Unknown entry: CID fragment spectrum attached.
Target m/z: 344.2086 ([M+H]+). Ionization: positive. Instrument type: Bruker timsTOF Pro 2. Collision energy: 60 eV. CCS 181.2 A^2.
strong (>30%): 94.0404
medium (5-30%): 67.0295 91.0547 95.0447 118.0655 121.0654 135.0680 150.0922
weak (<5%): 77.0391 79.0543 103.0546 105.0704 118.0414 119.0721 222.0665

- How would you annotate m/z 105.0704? C8H9+
- what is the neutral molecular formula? C18H25N5O2
- What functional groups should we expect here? amide; methoxy; tertiary amine; benzene ring
- Tentative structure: CCN(CC)C(CNC(=O)c1nccnc1N)c1cccc(OC)c1
